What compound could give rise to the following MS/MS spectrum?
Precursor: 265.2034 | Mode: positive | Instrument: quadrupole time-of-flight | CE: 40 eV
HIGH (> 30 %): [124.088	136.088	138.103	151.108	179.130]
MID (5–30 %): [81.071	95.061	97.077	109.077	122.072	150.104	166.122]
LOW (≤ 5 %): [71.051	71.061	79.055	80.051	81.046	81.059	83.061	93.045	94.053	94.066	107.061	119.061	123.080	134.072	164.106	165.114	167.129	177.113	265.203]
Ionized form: [M+H]+
So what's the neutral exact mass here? 264.1950
Which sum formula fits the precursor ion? C14H25N4O+
Peak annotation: 179.130 C9H15N4+, 150.104 C8H12N3+, 138.103 C7H12N3+, 136.088 C7H10N3+, 124.088 C6H10N3+
Peak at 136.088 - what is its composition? C7H10N3+
Neutral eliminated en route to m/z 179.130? C5H10O
Chemical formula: C14H24N4O
RDBE: 5
What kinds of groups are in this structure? tertiary amine; aniline nitrogen; pyrimidine
Give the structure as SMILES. CN(CCC1CCCO1)Cc1ccnc(N(C)C)n1
